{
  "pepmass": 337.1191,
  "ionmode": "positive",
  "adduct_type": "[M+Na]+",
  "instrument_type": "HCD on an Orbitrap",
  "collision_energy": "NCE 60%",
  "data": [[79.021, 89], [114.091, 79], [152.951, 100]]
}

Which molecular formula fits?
C14H22N2O4S
